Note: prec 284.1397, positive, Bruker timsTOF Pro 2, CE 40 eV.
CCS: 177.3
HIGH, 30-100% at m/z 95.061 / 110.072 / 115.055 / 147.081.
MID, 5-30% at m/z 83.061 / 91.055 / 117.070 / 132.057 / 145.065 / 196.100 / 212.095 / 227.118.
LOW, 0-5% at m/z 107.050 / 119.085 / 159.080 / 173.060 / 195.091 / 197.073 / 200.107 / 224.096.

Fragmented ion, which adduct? [M+H-NH3]+. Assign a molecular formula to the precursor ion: C16H18N3O2+. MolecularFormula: C16H20N4O2. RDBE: 9. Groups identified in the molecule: amide; methoxy; primary amine; benzene ring; pyrazole. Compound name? 1-amino-4-methoxy-N-[(1-methyl-1H-pyrazol-4-yl)methyl]-2,3-dihydro-1H-indene-1-carboxamide. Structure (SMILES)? COc1cccc2c1CCC2(N)C(=O)NCc1cnn(C)c1.
